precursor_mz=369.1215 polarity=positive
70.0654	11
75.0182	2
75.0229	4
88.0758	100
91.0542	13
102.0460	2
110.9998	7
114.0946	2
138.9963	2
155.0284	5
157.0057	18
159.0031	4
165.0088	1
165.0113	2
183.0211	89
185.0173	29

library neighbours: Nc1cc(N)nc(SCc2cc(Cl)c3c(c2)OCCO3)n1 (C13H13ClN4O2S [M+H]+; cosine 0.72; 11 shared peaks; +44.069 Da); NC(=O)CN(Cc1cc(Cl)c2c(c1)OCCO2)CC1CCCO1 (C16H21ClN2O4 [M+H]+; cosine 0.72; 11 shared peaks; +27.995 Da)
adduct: [M+H]+
candidate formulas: C17H21ClN2O5 (+0.9 ppm), C15H23ClF2N2O2S (+1.5 ppm), C16H16N8OS (-6.9 ppm), C20H17FN2O4 (-8.2 ppm); 120 CHNOPSFCl formulas within 10 ppm
formula: C17H21ClN2O5
precursor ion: C17H22ClN2O5+
fragments: 183.0211 C9H8ClO2+; 157.0057 C7H6ClO2+; 110.9998 C6H4Cl+; 91.0542 C7H7+; 88.0758 C4H10NO+; 75.0229 C6H3+; 70.0654 C4H8N+
smiles: CC(NC(=O)Cc1cc(Cl)c2c(c1)OCCO2)C(=O)N1CCOCC1
instrument: Bruker timsTOF Pro 2
collision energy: 60 eV
ccs: 189.0
